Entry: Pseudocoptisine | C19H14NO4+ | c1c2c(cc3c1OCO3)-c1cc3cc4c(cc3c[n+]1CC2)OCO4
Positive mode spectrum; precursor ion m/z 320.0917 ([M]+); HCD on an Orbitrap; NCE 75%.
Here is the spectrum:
[204.0805, 75] [C15H10N+] [234.0912, 20] [C16H12NO+] [247.0625, 38] [C16H9NO2+] [248.0703, 20] [C16H10NO2+] [261.0782, 33] [C17H11NO2+] [262.0860, 100] [C17H12NO2+] [276.0655, 51] [C17H10NO3+] [277.0733, 67] [C17H11NO3+] [290.0812, 28] [C18H12NO3+] [292.0971, 20] [C18H14NO3+] [305.0682, 49] [C18H11NO4+] [320.0915, 35] [C19H14NO4+]
